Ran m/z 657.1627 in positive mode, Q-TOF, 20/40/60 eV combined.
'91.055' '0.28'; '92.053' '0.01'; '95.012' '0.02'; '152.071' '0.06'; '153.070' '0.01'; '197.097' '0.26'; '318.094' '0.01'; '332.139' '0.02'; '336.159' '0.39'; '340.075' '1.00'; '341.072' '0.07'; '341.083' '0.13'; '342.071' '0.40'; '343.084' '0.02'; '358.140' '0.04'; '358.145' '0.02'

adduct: [2M+Na]+
neutral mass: 317.0852
formula: C14H20ClNO3S
fragments: 91.055 C7H7+
rdbe: 5
smiles: Clc1ccc(S(=O)(=O)NC2CCCCCC2)cc1OC
